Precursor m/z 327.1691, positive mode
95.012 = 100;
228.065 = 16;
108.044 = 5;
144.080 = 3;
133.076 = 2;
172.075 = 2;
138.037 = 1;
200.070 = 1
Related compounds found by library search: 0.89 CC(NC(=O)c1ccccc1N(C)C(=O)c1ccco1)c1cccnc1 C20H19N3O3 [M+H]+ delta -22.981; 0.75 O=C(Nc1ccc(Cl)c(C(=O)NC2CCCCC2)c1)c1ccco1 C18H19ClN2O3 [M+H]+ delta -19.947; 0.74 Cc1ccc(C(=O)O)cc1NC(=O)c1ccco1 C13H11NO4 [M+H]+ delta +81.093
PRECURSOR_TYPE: [M+H]+
Exact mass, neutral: 326.1630
Proposed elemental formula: C19H22N2O3
Compound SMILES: CN(C(=O)c1ccco1)c1ccccc1C(=O)NC1CCCCC1
Which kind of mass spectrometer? Orbitrap ID-X
Energy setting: 60% (normalized)
